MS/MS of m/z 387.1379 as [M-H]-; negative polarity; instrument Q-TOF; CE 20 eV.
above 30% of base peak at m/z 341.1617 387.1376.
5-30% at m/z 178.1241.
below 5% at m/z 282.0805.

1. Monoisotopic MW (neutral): 388.1457
2. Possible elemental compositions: C20H24N2O4S (-1.3 ppm), C13H24N8O2S2 (-3.1 ppm), C20H21FN2O5 (+4.4 ppm), C16H20N8O2S (+5.6 ppm), C12H21ClN10O3 (-9.0 ppm); 125 CHNOPSFCl formulas within 10 ppm
3. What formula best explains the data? C20H24N2O4S
4. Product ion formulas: 178.1241 C11H16NO-
5. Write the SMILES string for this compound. CC1CN(C(=O)c2cccc(S(=O)(=O)NCc3ccccc3)c2)CC(C)O1
